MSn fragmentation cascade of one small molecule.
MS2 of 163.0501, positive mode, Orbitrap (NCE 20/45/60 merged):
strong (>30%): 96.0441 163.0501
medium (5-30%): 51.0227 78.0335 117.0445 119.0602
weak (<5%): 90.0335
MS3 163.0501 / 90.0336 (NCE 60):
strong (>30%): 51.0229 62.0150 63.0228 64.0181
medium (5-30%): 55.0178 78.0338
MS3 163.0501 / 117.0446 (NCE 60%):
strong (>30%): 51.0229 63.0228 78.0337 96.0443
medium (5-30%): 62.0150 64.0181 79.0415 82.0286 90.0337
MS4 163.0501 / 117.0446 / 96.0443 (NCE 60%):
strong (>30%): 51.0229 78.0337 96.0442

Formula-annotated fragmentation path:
C8H7N2O2+, minus CH2O2 gives C7H5N2+
Which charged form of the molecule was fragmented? [M+H]+
What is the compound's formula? C8H6N2O2
Which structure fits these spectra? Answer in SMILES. O=C(O)c1cccc2nccn12
